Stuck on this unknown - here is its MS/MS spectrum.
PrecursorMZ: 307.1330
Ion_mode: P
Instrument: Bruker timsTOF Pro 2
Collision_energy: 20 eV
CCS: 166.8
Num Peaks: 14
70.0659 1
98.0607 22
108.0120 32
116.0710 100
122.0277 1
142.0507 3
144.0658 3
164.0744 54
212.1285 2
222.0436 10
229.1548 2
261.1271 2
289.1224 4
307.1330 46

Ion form [M+H]+; neutral M computed as 307.1330 - 1.0073 = 306.1257.
There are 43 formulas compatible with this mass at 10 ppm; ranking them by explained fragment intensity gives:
C10H16F2N6O3 +1.7 ppm, 99%
C12H22N2O5S +2.6 ppm, 99%
C10H19FN6O2S -5.6 ppm, 89%
C11H23N4O2PS -7.2 ppm, 89%
C11H20FN4O3P +0.1 ppm, 70%
Coverage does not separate C12H22N2O5S from C10H16F2N6O3; the formula is C12H22N2O5S (+2.6 ppm, RDBE 3).
So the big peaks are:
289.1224 C12H21N2O4S+, loss of water (H2O)
164.0744 C6H14NO2S+, loss of C6H9NO3
144.0658 C6H10NO3+, loss of C6H13NO2S
116.0710 C5H10NO2+, loss of C7H13NO3S
108.0120 C2H6NO2S+, loss of C10H17NO3
98.0607 C5H8NO+, loss of C7H15NO4S
Substructure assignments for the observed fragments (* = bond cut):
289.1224 *C(=O)C1CCN(C(=O)C(NS(C)(=O)=O)C(C)CC)C1
164.0744 *C(NS(C)(=O)=O)C(C)CC
144.0658 *C(=O)N1CCC(C(=O)O)C1
116.0710 *N1CCC(C(=O)O)C1
ID: CCC(C)C(NS(C)(=O)=O)C(=O)N1CCC(C(=O)O)C1  FORMULA: C12H22N2O5S
